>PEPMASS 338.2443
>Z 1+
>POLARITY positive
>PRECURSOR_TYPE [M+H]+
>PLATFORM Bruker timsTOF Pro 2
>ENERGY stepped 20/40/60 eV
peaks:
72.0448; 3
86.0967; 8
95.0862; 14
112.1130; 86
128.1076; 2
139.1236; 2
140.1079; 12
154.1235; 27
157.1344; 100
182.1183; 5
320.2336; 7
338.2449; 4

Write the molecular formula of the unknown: C18H31N3O3. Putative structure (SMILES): C1(NC(=O)CCNC(=O)C2(NC(C)=O)CCC(C)CC2)CCCC1.
